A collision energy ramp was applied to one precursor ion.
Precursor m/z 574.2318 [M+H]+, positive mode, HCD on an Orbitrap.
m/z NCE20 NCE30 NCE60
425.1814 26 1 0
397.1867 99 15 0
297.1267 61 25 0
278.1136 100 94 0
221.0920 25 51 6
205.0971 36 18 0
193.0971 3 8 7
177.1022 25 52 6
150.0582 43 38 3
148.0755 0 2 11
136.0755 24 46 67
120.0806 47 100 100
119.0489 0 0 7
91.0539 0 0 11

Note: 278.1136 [C13H16N3O4+] is the top peak at low CE, replaced by 120.0806 [C8H10N+] once the energy is high.
Best-fit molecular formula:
C27H35N5O7S
Origin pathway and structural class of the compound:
Amino acids and Peptides; Small peptides; Tripeptides
Deduced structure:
CSCCC(NC(=O)C(Cc1ccccc1)NC(=O)CNC(=O)CNC(=O)C(N)Cc1ccc(O)cc1)C(=O)O
Compound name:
MET-enkephalin
